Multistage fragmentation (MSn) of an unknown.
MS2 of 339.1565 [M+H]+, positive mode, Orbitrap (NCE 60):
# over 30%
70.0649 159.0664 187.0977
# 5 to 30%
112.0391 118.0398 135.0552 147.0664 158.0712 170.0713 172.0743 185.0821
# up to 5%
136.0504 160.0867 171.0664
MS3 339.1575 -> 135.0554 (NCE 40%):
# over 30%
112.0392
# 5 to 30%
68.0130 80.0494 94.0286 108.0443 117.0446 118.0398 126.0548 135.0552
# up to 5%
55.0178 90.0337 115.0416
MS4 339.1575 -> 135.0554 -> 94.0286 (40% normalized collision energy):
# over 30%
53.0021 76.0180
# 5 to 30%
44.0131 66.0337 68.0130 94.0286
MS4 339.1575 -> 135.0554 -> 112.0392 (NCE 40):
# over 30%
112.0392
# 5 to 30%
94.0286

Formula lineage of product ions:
C17H19N6O2+ -(C10H12N4O)-> C7H7N2O+ -(C2H3N)-> C5H4NO+
formula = C17H18N6O2
smiles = c1cc(OC2CCN(c3ncnc4[nH]ccc34)C2)cc(C(=O)NC)n1
